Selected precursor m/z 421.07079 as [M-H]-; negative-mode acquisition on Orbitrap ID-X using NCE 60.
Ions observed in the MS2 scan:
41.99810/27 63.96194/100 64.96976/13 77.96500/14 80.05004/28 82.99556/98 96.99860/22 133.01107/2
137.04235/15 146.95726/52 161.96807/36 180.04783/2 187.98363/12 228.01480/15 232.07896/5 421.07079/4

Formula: C19H22N2O3S3
Smiles: O=C(c1cc2c(s1)CCCC2)N1CC2CC1CC2NS(=O)(=O)c1cccs1
Name: N-[2-(4,5,6,7-TETRAHYDRO-1-BENZOTHIOPHENE-2-CARBONYL)-2-AZABICYCLO[2.2.1]HEPTAN-5-YL]THIOPHENE-2-SULFONAMIDE
